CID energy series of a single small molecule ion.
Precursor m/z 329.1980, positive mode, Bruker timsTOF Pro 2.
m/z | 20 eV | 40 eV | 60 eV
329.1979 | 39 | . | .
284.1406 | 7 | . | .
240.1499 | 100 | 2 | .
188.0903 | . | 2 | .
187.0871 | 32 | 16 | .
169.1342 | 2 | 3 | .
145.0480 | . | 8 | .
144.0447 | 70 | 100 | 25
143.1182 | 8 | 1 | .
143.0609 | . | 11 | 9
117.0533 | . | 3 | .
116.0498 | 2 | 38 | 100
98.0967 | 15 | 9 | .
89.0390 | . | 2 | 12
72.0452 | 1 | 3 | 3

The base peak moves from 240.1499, C15H18N3+, at the lowest energy to 116.0498, C8H6N+, at the highest.
So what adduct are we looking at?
[M+H]+
What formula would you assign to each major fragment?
240.1499 C15H18N3+, 187.0871 C11H11N2O+, 144.0447 C9H6NO+, 143.0609 C9H7N2+, 116.0498 C8H6N+, 98.0967 C6H12N+
Suggest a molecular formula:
C18H24N4O2
What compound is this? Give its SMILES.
CN(C)C(=O)N1CCN(C(=O)c2cccc3cc[nH]c23)C(C)(C)C1
